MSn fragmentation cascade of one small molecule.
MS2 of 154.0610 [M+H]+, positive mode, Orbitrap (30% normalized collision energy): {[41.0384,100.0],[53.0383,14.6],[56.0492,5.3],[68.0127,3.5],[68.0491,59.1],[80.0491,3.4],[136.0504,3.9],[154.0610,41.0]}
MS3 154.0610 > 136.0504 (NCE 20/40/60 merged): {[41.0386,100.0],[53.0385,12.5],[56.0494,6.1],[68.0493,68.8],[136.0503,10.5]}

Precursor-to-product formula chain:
C6H8N3O2+ -(H2O)-> C6H6N3O+
Formula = C6H7N3O2
Smiles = C=CCn1cc(C(=O)O)nn1
